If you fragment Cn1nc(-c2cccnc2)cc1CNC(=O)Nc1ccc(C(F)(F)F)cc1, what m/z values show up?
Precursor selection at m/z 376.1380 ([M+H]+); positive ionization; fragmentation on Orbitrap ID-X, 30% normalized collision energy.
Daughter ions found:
# m/z (Th),Height,label
376.1382,351,C18H17F3N5O+
356.1317,342,C18H16F2N5O+
215.0928,394,C11H11N4O+
189.1134,146,C10H13N4+
142.0461,999,C7H6F2N+
